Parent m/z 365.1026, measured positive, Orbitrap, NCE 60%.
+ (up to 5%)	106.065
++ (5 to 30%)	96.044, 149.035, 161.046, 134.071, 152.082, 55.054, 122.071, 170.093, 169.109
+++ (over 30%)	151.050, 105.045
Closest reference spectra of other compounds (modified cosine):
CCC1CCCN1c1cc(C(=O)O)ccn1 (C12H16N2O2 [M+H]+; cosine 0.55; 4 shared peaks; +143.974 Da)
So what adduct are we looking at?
[M+H]+
Molecular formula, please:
C14H16N6O4S
Which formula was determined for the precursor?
C14H17N6O4S+
Which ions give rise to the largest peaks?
152.082 C7H10N3O+, 134.071 C7H8N3+, 122.071 C6H8N3+, 105.045 C6H5N2+, 55.054 C4H7+
2D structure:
O=c1[nH]c2ccc(S(=O)(=O)NCc3nc(C4CCCO4)n[nH]3)cc2[nH]1
